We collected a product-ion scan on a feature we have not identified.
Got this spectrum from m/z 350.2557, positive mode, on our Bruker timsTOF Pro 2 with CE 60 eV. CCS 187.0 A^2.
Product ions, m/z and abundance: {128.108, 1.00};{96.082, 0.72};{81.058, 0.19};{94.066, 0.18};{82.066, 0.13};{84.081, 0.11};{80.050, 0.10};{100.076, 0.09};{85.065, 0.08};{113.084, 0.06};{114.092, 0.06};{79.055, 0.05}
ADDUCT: [M+H]+
FORMULA: C18H31N5O2
SMILES: COC1CC(CN(C)CC(=O)Nc2ccnn2C2CCCC2)N(C)C1
